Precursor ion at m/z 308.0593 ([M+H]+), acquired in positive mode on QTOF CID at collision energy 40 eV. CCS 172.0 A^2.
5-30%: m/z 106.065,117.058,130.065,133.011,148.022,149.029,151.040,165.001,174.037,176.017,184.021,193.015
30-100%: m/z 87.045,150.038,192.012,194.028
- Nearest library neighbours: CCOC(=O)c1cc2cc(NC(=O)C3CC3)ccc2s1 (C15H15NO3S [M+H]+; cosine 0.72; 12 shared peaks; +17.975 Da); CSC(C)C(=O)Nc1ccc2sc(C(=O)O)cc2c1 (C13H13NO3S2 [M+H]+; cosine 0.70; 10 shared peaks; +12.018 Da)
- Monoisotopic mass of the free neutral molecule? 307.0514
- Anyone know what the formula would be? C14H13NO5S
- Major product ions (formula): 194.028 C9H8NO2S+, 192.012 C9H6NO2S+, 176.017 C9H6NOS+, 150.038 C8H8NS+, 149.029 C8H7NS+, 148.022 C8H6NS+, 133.011 C8H5S+, 87.045 C4H7O2+
- Elucidated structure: C(=O)(O)c1cc2cc(NC(=O)C3COCCO3)ccc2s1
